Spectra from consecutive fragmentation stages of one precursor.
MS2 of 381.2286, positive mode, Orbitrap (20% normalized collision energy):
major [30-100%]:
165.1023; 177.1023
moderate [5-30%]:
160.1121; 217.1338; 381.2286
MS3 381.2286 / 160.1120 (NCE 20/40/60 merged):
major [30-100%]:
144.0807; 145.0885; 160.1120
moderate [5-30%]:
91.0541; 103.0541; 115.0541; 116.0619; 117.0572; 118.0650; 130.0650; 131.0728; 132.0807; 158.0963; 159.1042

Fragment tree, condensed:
C22H29N4O2+, minus C11H15N3O2 gives C11H14N+
ADDUCT	[M+H]+
FORMULA	C22H28N4O2
SMILES	O1CCN(c2ncccc2CNC(=O)C2(c3ccc(N(C)C)cc3)CC2)CC1
